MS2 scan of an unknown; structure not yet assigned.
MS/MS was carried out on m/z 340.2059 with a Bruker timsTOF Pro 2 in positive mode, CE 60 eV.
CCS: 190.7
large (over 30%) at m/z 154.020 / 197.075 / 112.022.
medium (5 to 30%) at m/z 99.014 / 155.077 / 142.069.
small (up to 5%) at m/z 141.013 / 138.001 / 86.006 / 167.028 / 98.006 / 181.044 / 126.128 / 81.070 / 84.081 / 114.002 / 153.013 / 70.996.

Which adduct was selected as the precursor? [M+H]+
Deduce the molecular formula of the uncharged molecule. C17H29N3O2S
Enter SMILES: CCC1(CO)CCN(C(=O)NCc2cnc(CC(C)C)s2)CC1
Which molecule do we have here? 4-ethyl-4-(hydroxymethyl)-N-{[2-(2-methylpropyl)-1,3-thiazol-5-yl]methyl}piperidine-1-carboxamide
